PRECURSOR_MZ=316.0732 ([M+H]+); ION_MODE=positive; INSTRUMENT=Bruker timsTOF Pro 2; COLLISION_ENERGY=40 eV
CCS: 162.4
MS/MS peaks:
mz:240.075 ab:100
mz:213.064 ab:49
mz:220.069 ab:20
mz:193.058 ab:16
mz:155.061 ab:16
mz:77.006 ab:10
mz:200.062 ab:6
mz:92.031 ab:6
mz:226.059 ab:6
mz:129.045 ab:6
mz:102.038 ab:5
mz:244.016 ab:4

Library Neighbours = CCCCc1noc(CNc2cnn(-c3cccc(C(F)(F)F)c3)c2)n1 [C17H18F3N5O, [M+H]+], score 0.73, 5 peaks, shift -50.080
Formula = C13H12F3N3OS
Smiles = c12ccccc1nc(C(F)(F)F)nc2N1CCS(=O)CC1
